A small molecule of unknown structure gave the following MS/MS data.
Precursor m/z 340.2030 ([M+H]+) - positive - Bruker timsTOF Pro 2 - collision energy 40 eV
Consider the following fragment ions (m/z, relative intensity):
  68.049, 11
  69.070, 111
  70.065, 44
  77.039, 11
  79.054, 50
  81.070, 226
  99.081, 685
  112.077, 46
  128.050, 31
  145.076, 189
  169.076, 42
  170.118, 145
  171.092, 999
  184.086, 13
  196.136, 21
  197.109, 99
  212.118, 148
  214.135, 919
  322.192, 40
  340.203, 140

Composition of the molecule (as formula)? C20H25N3O2
Which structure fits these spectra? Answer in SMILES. CC1COCCC1C(=O)N1CCN(c2ccc3ccccc3n2)CC1
Molecule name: 2-[4-(3-methyloxane-4-carbonyl)piperazin-1-yl]quinoline
